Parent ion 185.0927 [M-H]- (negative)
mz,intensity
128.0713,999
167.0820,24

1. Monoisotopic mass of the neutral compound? 186.1004
2. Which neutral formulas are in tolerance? C8H14N2O3 (-2.5 ppm)
3. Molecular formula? C8H14N2O3
4. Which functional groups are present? carboxylic acid, urea
5. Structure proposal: CNC(=O)NC1(C(=O)O)CCCC1
6. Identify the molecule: 1-[(methylcarbamoyl)amino]cyclopentane-1-carboxylic acid
7. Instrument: Orbitrap ID-X
8. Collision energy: NCE 20%
